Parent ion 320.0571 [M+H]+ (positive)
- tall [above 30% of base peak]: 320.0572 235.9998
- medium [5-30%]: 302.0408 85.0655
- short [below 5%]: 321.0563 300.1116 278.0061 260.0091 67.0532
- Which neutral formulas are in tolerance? C13H12F3NO3S (+2.6 ppm), C7H13F3N5O2PS (+5.8 ppm), C9H19Cl2N3O3S (-8.1 ppm), C12H14FNO6S (-8.7 ppm); 69 CHNOPSFCl formulas within 10 ppm
- Formula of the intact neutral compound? C13H12F3NO3S
- Structure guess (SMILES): N#Cc1ccc(S(=O)(=O)CC2CCCO2)cc1C(F)(F)F
- Which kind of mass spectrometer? Bruker timsTOF Pro 2
- Which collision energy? 20 eV
